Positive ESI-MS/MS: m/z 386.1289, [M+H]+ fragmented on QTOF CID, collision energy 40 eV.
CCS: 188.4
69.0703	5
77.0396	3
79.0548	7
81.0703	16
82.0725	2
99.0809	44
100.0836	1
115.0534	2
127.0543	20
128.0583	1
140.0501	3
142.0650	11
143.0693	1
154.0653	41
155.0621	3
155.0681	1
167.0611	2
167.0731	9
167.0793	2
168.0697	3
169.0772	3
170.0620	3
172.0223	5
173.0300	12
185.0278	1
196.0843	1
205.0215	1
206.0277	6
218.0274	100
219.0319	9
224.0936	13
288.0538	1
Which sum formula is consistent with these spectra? C18H19N5O3S
What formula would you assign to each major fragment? 218.0274 C11H8NO2S+; 154.0653 C11H8N+; 99.0809 C6H11O+
Anyone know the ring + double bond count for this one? 12
In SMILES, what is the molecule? O=S1(=O)c2cccc3cccc(c23)N1Cc1nnnn1CC1CCOCC1
